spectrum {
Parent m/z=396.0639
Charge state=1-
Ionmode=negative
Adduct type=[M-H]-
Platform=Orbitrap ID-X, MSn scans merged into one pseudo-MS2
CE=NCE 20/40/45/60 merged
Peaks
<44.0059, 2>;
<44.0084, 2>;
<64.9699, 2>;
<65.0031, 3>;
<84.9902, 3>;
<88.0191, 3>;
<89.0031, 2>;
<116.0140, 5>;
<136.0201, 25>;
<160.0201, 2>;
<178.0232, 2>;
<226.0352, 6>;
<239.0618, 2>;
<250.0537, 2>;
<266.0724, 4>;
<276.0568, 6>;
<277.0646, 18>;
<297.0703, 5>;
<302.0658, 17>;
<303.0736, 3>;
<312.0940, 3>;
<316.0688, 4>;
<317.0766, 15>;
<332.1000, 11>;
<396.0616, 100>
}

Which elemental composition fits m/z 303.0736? C16H10F3N2O-. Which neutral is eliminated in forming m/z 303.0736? CH3NO2S. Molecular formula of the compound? C17H14F3N3O3S. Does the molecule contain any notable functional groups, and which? methoxy; sulfonamide; benzene ring; pyrazole; aryl fluoride. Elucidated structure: COc1ccc(-c2cc(C(F)F)nn2-c2ccc(S(N)(=O)=O)cc2)cc1F. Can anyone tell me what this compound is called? Deracoxib.
